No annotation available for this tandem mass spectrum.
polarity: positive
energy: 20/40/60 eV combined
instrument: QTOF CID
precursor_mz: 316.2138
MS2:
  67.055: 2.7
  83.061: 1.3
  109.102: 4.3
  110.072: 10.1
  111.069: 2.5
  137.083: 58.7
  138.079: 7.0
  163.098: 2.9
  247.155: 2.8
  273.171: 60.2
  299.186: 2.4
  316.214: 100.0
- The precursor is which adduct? [M+H]+
- Proposed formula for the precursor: C17H26N5O+
- Empirical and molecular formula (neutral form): C17H25N5O
- Note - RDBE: 8
- What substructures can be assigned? amide, secondary amine, aniline nitrogen, piperazine, pyrimidine
- What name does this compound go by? N-[2-(piperazin-1-yl)pyrimidin-5-yl]bicyclo[2.2.2]octane-2-carboxamide
- Candidate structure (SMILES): O=C(Nc1cnc(N2CCNCC2)nc1)C1CC2CCC1CC2
